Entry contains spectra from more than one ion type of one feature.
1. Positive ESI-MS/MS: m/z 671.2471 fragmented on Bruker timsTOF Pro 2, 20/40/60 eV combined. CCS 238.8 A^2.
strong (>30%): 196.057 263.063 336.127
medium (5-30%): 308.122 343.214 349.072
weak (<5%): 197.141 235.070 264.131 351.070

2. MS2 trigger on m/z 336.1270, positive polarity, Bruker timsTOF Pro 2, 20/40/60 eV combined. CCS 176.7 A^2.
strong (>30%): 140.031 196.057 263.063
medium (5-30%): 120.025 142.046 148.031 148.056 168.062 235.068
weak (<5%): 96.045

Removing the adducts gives 335.1199 from 671.2471 as [2M+H]+, 335.1197 from 336.1270 as [M+H]+.
formula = C15H15F2N5O2
fragments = from the [2M+H]+ precursor, 336.127 C15H16F2N5O2+, 196.057 C10H8F2NO+
smiles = CN(C)C(=O)c1cn(C2CCN(c3c(F)cccc3F)C2=O)nn1
